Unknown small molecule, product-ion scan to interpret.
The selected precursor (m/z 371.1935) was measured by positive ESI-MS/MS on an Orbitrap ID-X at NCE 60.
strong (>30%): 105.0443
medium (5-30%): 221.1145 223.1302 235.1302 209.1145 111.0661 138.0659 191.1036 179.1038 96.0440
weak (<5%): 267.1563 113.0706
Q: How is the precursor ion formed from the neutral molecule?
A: [M+H]+
Q: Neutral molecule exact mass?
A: 370.1866
Q: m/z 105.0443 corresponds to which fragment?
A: C6H5N2+
Q: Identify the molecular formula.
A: C17H22N8O2
Q: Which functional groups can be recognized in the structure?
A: pyridine; morpholine
Q: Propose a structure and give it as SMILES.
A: C(=NNc1nc(N2CCOCC2)nc(N2CCOCC2)n1)c1ccccn1
